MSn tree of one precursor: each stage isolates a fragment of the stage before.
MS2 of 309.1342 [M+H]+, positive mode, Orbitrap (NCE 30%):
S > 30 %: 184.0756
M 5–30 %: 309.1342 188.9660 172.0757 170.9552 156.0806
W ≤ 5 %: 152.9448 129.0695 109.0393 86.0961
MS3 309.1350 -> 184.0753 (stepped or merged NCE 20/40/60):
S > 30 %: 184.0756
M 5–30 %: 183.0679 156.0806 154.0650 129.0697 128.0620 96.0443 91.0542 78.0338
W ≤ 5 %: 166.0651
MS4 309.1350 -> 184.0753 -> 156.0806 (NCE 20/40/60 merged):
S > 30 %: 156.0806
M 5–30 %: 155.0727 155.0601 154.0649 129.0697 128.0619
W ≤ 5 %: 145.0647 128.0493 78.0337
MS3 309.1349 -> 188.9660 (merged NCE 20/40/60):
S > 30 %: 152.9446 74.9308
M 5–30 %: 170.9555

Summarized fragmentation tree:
C17H17N4O2+ -(C5H7N3O)-> C12H10NO+ -(CO)-> C11H10N+
FORMULA: C17H16N4O2
NAME: 1-METHYL-N-[(2-PHENOXYPYRIDIN-3-YL)METHYL]-1H-PYRAZOLE-5-CARBOXAMIDE
SMILES: Cn1nccc1C(=O)NCc1cccnc1Oc1ccccc1
